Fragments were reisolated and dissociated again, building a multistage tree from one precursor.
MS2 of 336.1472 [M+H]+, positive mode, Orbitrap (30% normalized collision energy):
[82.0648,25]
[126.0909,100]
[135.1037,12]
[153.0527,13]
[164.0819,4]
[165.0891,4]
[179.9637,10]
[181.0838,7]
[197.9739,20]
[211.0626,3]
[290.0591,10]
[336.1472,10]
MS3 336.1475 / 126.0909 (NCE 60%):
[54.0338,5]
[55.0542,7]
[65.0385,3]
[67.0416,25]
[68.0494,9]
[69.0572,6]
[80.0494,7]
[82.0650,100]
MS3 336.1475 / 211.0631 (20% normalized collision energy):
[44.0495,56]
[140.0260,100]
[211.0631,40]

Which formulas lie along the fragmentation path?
C17H23ClN3O2+, minus C10H11ClN2O gives C7H12NO+
C17H23ClN3O2+, minus C7H11NO gives C10H12ClN2O+
Proposed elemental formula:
C17H22ClN3O2
Elucidated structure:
O=C(CCC1CCNC1)NC1CCN(c2cccc(Cl)c2)C1=O
